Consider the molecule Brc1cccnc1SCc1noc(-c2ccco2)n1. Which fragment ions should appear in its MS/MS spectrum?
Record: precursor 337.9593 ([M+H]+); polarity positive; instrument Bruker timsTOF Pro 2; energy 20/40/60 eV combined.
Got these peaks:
[94.0295,50] [95.0137,38] [149.0354,11](C7H5N2O2+) [150.0427,41](C7H6N2O2+) [155.9450,80](C5H3BrN+) [182.9560,10] [188.9255,12](C5H4BrNS+) [189.9328,100](C5H5BrNS+) [226.9280,49] [337.9601,40](C12H9BrN3O2S+)
Ion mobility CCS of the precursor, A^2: 159.8
